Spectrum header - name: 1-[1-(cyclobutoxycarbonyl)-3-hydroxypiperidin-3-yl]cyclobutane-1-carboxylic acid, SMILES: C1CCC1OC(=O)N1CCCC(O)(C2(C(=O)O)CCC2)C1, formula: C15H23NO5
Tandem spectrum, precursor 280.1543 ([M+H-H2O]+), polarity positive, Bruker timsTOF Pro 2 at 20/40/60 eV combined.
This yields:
236.165 100
182.118 68
136.114 44
234.149 41
164.108 30
280.154 28
180.103 25
86.096 25
108.081 25
196.017 23
208.097 22
96.081 21
154.006 17
218.154 12
208.133 11
190.159 11
Ion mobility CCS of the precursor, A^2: 163.5
